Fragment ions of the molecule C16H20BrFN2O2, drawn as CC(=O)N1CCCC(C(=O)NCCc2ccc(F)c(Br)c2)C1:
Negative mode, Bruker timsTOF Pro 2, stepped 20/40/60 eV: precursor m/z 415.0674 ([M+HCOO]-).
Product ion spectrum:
78.9195/535 127.0882/25 134.0395/45 136.0562/153 327.0508/229 369.0623/999
CCS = 188.4
